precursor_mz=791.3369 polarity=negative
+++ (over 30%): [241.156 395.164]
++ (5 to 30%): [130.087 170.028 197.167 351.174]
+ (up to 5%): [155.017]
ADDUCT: [2M-H]-
FORMULA: C19H28N2O5S
FRAGMENTS: 351.174 C18H27N2O3S-, 241.156 C12H21N2O3-, 197.167 C11H21N2O-, 170.028 C7H8NO2S-, 130.087 C6H12NO2-
RDBE: 7
GROUPS: carboxylic acid, amide, sulfonamide, benzene ring, piperidine
SMILES: CCC(C)C(NC(=O)C1CCN(S(=O)(=O)Cc2ccccc2)CC1)C(=O)O
INSTRUMENT: Bruker timsTOF Pro 2
COLLISION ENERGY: 60 eV
CCS: 273.6
